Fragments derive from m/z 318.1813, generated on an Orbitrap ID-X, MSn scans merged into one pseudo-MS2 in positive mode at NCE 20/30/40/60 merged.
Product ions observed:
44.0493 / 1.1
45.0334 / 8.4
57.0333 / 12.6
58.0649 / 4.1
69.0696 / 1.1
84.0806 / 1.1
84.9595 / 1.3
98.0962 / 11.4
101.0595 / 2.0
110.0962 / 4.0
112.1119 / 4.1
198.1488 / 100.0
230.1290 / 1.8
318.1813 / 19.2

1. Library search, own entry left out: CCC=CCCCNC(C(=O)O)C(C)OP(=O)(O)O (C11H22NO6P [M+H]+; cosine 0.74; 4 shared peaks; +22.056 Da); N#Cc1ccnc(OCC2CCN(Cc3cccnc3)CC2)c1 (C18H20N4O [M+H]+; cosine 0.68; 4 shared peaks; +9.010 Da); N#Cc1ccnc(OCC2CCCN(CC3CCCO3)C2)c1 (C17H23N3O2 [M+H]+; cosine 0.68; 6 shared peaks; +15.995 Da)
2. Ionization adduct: [M+H]+
3. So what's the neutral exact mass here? 317.1739
4. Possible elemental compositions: C17H23N3O3 (+0.3 ppm), C12H26F3N3OS (-2.7 ppm), C13H27F3NO2P (+2.8 ppm), C12H24ClN7O (+3.0 ppm), C15H28NO4P (-5.0 ppm); 13 CHNOPSFCl formulas within 5 ppm
5. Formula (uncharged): C17H23N3O3
6. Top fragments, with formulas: 198.1488 C11H20NO2+, 98.0962 C6H12N+, 57.0333 C3H5O+
7. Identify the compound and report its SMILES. N#Cc1ccnc(OCC2CCN(CC3COCCO3)CC2)c1
